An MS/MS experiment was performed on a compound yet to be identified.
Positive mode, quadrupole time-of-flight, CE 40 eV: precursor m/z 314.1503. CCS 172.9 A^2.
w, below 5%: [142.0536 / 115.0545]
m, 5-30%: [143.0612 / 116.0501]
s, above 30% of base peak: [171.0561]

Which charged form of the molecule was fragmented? [M+H]+. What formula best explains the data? C17H19N3O3. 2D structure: CC(CN(C(=O)c1ccc(-n2cccn2)cc1)C1CC1)C(=O)O.
